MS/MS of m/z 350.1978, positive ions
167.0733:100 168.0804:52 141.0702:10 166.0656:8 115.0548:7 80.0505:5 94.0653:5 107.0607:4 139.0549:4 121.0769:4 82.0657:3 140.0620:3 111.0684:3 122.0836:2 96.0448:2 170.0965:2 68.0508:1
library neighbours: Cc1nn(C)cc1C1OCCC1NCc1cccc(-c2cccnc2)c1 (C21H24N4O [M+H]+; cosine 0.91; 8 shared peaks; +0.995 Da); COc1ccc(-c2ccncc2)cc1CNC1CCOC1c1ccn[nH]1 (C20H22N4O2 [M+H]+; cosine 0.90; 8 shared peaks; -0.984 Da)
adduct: [M+H]+
formula: C20H23N5O
precursor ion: C20H24N5O+
fragments: 168.0804 C12H10N+; 167.0733 C12H9N+; 166.0656 C12H8N+
groups: methoxy, tertiary amine, benzene ring, pyridine, pyrrolidine
smiles: n1nn(C)cc1C1CN(Cc2cccc(-c3cccnc3)c2)CC1OC
instrument: Bruker timsTOF Pro 2
collision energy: 60 eV
ccs: 189.8
